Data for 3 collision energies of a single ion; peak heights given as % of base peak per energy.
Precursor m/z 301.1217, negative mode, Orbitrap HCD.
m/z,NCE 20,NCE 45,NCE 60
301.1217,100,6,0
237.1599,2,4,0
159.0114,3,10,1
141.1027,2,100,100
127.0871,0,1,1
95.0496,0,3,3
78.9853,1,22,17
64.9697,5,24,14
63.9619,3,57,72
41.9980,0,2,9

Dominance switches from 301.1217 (C13H21N2O4S-) to 141.1027 (C7H13N2O-) across the collision energy range.
{"adduct": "[M-H]-", "formula": "C13H22N2O4S", "smiles": "O=C(CC1CCS(=O)(=O)C1)NNC(=O)C1CCCCC1"}
